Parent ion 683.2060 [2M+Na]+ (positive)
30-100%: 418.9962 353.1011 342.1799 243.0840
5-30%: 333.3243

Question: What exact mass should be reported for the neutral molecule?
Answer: 330.1072
Question: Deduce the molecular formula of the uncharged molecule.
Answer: C14H22N2O3S2
Question: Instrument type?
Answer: Bruker timsTOF Pro 2
Question: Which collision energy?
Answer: 40 eV
Question: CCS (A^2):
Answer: 241.0
